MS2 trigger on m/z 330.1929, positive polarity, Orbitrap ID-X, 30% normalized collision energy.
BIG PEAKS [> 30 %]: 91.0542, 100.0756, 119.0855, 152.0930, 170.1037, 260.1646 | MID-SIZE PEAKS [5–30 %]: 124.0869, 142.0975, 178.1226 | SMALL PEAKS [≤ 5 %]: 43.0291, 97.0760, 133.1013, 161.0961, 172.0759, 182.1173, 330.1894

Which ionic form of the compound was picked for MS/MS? [M+H]+
Theoretical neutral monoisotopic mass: 329.1852
Determine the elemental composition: C17H23N5O2
Q: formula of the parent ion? C17H24N5O2+
Any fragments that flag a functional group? 91.0542 = benzyl/tropylium
Give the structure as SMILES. CCC(CC(=O)N1CCC(O)(c2nn[nH]n2)CC1)c1ccccc1
